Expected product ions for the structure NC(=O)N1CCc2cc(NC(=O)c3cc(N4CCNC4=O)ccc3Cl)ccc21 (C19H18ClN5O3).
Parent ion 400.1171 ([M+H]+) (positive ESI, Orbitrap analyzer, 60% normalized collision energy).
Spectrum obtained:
223.0268 999 C10H8ClN2O2+
195.0317 511 C9H8ClN2O+
117.0570 373 C8H7N+
213.0424 363
133.0757 201 C8H9N2+
134.0836 162 C8H10N2+
189.0657 95 C10H9N2O2+
106.0648 92 C7H8N+
152.0259 80 C8H7ClN+
134.0597 64 C8H8NO+
118.0648 60 C8H8N+
125.0149 51 C7H6Cl+
197.0473 45 C9H10ClN2O+
119.0726 28 C8H9N+
136.0755 25
161.0705 23 C9H9N2O+
